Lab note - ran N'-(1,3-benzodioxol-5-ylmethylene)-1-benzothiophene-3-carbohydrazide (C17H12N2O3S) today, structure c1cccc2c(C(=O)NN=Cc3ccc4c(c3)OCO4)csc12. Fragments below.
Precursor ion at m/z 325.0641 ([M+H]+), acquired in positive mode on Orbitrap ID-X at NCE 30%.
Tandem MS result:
(121.0283,28)[C7H5O2+]  (135.0262,158)[C8H7S+]  (139.0389,25)  (148.0391,1000)[C8H6NO2+]  (149.0345,49)[C7H5N2O2+]  (160.0214,35)[C9H6NS+]  (161.0054,431)[C9H5OS+]  (174.0550,114)  (178.0321,93)[C9H8NOS+]  (191.0450,254)[C9H7N2O3+]  (203.0272,49)[C10H7N2OS+]  (325.0639,255)[C17H13N2O3S+]
